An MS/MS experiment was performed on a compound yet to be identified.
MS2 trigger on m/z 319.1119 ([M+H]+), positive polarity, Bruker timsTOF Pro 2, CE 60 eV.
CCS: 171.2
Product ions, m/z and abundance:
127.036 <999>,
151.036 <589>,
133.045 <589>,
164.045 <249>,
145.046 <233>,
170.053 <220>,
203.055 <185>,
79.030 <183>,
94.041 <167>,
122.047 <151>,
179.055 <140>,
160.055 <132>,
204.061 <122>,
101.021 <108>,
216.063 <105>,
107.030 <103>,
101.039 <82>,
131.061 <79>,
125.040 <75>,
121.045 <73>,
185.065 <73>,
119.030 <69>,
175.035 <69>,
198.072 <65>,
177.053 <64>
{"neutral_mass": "318.1041", "precursor_ion": "C14H13F2N6O+", "fragments": "179.055 C10H7F2N+, 160.055 C10H7FN+, 121.045 C8H6F+, 107.030 C7H4F+, 101.039 C8H5+", "formula": "C14H12F2N6O", "rdbe": "11", "groups": "alcohol, aniline nitrogen, benzene ring, pyrrolidine, aryl fluoride", "smiles": "OC1CC(c2cc(F)ccc2F)N(c2ccc3nnnn3n2)C1"}
